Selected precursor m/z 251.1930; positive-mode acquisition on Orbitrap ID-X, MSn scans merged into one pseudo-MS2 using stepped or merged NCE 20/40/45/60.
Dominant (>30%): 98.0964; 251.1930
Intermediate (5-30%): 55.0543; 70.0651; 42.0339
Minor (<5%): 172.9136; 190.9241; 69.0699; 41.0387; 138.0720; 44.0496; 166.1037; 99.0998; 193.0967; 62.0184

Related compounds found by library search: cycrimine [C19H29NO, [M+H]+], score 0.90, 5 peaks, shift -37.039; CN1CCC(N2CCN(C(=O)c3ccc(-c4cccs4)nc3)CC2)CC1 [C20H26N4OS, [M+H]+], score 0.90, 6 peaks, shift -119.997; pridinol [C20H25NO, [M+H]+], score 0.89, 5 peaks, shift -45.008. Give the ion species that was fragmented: [M+H-2H2O]+. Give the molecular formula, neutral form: C13H27BN2O4. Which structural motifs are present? carboxylic acid, primary amine, tertiary amine, piperidine. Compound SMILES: NC(CCCCB(O)O)(CCN1CCCCC1)C(=O)O. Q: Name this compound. Arginase inhibitor 1.
